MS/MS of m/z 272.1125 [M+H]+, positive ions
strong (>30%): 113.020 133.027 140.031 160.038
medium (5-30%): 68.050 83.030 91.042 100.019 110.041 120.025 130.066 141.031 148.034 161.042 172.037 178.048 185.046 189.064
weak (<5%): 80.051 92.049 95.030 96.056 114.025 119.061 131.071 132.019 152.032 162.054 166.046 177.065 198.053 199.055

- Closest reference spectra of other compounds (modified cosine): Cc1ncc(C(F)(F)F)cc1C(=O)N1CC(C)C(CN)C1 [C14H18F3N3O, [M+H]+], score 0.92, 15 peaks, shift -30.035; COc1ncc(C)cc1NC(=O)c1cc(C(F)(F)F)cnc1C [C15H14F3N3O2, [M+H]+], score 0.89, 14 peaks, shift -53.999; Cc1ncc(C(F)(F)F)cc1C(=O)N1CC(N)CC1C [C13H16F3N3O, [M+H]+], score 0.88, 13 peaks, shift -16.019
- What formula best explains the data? C11H12F3N5
- Identify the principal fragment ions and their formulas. 160.038 C7H5F3N+; 140.031 C7H4F2N+; 120.025 C7H3FN+
- Structure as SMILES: Cc1cc(C(F)(F)F)cnc1NCCc1c[nH]nn1
- Instrument: Bruker timsTOF Pro 2
- Collision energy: 60 eV
- CCS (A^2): 157.8
